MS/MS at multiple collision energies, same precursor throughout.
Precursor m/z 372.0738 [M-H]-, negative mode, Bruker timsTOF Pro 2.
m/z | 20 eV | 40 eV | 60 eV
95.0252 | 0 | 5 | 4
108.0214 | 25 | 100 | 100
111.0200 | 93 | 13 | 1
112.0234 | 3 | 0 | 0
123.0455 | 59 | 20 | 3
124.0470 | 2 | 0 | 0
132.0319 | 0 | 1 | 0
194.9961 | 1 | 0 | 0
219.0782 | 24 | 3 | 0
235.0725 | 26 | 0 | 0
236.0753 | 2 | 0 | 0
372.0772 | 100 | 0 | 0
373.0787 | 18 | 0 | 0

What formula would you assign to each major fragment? 123.0455 C7H7O2-
Candidate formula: C18H16ClN3O4
Connectivity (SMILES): COc1ccccc1OC(C)C(=O)Nc1nonc1-c1ccc(Cl)cc1
Exam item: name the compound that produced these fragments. N-[4-(4-chlorophenyl)-1,2,5-oxadiazol-3-yl]-2-(2-methoxyphenoxy)propanamide
